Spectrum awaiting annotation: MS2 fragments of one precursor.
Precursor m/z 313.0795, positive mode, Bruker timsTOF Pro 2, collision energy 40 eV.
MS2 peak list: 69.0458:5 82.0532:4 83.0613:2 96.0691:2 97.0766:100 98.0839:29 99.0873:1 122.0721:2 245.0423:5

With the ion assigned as [M+H]+, the free molecule has mass 313.0795 - 1.0073 = 312.0722.
formula_candidates=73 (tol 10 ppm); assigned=C12H16N4O2S2; error=+2.4 ppm; rdbe=7
What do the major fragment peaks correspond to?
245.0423 C9H13N2O2S2+, loss of C3H4N2
97.0766 C5H9N2+, loss of C7H8N2O2S2
82.0532 C4H6N2+, loss of C8H11N2O2S2
69.0458 C3H5N2+, loss of C9H12N2O2S2
Which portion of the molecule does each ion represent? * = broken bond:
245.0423 *C1CN(S(=O)(=O)c2cccs2)CCN1C
97.0766 *C1CN(*)CCN1C
82.0532 *C(*)c1ncc[nH]1
69.0458 *c1ncc[nH]1
Structure: CN1CCN(S(=O)(=O)c2cccs2)CC1c1ncc[nH]1 (C12H16N4O2S2).
